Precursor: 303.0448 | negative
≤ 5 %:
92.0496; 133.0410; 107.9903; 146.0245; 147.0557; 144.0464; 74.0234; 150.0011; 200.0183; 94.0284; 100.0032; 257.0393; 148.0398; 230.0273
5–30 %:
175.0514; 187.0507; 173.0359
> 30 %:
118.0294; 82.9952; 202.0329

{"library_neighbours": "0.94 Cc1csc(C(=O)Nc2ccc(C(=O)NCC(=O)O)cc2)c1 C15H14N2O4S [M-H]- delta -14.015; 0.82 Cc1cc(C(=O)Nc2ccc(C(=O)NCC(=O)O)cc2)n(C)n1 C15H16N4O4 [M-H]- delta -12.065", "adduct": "[M-H]-", "candidate_formulas": "C14H12N2O4S (+1.0 ppm), C17H9ClN4 (+1.7 ppm), C12H15ClFN2O2P (-7.5 ppm), C16H10F2O4 (-8.7 ppm); 70 CHNOPSFCl formulas within 10 ppm", "formula": "C14H12N2O4S", "fragments": "202.0329 C11H8NOS-; 187.0507 C10H7N2O2-; 175.0514 C9H7N2O2-; 118.0294 C7H4NO-; 82.9952 C4H3S-", "groups": "carboxylic acid, amide, benzene ring, thiophene", "smiles": "O=C(O)CNC(=O)c1ccc(NC(=O)c2cccs2)cc1", "name": "2-{[4-(thiophene-2-amido)phenyl]formamido}acetic acid", "instrument": "Bruker timsTOF Pro 2", "collision_energy": "40 eV", "ccs": "182.7"}
